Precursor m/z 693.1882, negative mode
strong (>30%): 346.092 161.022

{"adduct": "[2M-H]-", "formula": "C15H16F3NO5", "name": "4-{2-[2-(trifluoromethyl)phenoxy]propanoyl}morpholine-2-carboxylic acid", "smiles": "CC(Oc1ccccc1C(F)(F)F)C(=O)N1CCOC(C(=O)O)C1", "instrument": "Bruker timsTOF Pro 2", "collision_energy": "40 eV", "ccs": "242.8"}
